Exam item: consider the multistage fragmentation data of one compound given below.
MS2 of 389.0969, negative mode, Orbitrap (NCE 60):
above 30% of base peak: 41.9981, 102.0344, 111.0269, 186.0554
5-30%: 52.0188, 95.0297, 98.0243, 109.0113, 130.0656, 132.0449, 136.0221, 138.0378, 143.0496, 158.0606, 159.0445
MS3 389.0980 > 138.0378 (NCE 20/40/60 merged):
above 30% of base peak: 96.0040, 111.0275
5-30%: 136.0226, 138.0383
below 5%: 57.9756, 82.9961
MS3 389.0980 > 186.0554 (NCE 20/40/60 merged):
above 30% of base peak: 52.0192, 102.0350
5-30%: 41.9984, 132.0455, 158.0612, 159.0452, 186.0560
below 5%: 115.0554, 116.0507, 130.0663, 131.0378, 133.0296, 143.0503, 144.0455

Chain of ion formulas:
C19H18FN2O4S- -(C12H10FNO4)-> C7H8NS-
C19H18FN2O4S- -(C8H10FNO2S)-> C11H8NO2-
- Ionization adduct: [M-H]-
- Give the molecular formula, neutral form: C19H19FN2O4S
- SMILES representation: O=C(CCC(=O)N1CCc2sccc2C1)NC(C(=O)O)c1ccccc1F
